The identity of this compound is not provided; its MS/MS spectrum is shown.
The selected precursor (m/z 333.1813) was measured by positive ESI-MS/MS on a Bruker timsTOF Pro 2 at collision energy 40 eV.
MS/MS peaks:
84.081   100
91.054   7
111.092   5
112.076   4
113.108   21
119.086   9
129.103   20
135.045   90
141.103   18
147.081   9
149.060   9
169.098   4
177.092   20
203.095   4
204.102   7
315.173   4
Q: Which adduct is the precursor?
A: [M+H]+
Q: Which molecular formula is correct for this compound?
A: C18H24N2O4
Q: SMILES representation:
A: CC1(C)Cc2cccc(OCC(=O)NC3CCCCNC3=O)c2O1
